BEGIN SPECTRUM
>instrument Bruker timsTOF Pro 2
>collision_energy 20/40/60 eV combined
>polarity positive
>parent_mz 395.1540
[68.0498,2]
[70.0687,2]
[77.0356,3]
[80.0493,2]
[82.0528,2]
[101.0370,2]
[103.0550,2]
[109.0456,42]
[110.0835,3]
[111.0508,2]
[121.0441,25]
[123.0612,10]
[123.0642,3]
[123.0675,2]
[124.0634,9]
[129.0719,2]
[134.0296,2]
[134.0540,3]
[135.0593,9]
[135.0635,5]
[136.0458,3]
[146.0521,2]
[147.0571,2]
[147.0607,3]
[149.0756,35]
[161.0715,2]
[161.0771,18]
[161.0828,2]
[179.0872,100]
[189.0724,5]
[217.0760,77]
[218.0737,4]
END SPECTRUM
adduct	[M+H]+
neutral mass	394.1475
fragments	179.0872 C11H12FO+; 161.0771 C11H10F+; 149.0756 C10H10F+; 123.0612 C8H8F+; 121.0441 C8H6F+; 109.0456 C7H6F+
diagnostic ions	109.0456 = fluorobenzyl
formula	C18H23FN4O3S
smiles	O=S1(=O)CCN(Cc2cn(C3(c4ccc(F)cc4)CCOCC3)nn2)CC1
